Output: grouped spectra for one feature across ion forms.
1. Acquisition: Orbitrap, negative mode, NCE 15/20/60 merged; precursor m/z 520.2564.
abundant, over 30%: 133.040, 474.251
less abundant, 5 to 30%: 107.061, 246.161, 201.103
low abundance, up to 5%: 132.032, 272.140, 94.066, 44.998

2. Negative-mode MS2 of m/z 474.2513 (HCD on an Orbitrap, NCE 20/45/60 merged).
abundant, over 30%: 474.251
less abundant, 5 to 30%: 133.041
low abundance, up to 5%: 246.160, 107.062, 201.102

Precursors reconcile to 475.2582 from 520.2564 as [M+HCOO]-; 475.2586 from 474.2513 as [M-H]-.
{"formula": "C27H33N5O3", "fragments": "from the [M+HCOO]- precursor, 474.251 C27H32N5O3-, 246.161 C14H20N3O-, 201.103 C12H13N2O-, 133.040 C7H5N2O-, 107.061 C6H7N2-", "smiles": "O=C(CN1CCCCCC1)Nc1cccc(NC(=O)C2CCN(c3nc4ccccc4o3)CC2)c1"}
